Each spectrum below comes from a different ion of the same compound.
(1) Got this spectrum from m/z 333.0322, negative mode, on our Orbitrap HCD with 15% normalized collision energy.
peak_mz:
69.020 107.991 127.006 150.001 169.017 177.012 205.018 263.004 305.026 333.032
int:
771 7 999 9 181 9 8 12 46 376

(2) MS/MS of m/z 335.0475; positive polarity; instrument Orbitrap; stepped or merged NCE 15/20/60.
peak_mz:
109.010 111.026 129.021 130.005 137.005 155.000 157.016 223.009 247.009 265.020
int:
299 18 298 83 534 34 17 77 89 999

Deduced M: 334.0395 from 333.0322 as [M-H]-; 334.0402 from 335.0475 as [M+H]+.
{"formula": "C13H11ClN6OS", "fragments": "from the [M-H]- precursor, 69.020 CHN4-", "smiles": "O=C(CC(c1ccsc1)n1cnnn1)Nc1ccc(Cl)cn1"}
